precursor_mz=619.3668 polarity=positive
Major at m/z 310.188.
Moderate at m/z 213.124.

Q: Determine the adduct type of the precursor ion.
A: [2M+H]+
Q: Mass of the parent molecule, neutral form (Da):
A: 309.1801
Q: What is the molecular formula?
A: C14H23N5O3
Q: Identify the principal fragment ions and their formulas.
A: 310.188 C14H24N5O3+, 213.124 C10H17N2O3+
Q: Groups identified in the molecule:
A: carboxylic acid, urea, piperidine
Q: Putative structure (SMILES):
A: n1ncn(CCNC(=O)N2CCC(C)(C(=O)O)CC2)c1CC
Q: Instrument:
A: Bruker timsTOF Pro 2
Q: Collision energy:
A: 20 eV
Q: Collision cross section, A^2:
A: 233.7
